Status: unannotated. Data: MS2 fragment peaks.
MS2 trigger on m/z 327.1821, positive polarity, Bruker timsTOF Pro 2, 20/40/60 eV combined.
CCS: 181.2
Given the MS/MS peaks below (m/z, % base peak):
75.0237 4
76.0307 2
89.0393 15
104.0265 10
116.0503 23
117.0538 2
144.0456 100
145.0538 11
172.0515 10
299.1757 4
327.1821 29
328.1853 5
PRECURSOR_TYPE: [M+H]+. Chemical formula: C18H22N4O2. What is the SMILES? c1cc(C(=O)N2CCCC2C2CCOCC2)ccc1-n1ccnn1. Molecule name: 1-{4-[2-(oxan-4-yl)pyrrolidine-1-carbonyl]phenyl}-1H-1,2,3-triazole.
